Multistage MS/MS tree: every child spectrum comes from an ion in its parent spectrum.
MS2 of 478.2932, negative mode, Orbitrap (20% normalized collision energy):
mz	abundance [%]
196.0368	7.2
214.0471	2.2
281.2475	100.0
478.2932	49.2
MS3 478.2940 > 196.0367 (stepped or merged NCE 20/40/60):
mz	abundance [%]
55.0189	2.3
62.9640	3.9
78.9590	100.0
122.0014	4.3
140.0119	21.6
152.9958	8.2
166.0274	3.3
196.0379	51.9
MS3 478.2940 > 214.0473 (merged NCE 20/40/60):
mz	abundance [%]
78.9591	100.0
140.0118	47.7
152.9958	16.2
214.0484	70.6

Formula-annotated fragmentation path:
C23H45NO7P- -(C18H34O2)-> C5H11NO5P-
C23H45NO7P- -(C18H32O)-> C5H13NO6P-
Precursor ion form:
[M-H]-
Suggest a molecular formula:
C23H46NO7P
Annotated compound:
LPE 18:1
Q: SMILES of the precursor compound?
CCCCCCCCC=CCCCCCCCC(=O)OCC(O)COP(=O)(O)OCCN
